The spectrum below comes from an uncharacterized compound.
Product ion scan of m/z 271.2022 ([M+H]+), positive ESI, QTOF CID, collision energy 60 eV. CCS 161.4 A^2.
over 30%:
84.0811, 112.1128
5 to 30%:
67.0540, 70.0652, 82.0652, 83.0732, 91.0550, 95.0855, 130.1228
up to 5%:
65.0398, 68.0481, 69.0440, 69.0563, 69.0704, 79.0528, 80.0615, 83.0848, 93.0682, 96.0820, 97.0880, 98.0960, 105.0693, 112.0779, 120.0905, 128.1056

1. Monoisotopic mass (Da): 270.1943
2. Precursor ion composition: C14H27N2O3+
3. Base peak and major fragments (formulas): 112.1128 C7H14N+, 95.0855 C7H11+, 84.0811 C5H10N+, 70.0652 C4H8N+, 67.0540 C5H7+
4. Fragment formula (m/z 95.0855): C7H11+
5. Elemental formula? C14H26N2O3
6. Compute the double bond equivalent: 3
7. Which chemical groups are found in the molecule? amide, alcohol, piperidine
8. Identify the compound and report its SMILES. CC(C)(C)C(=O)NCC(=O)N1CCCCC1CCO
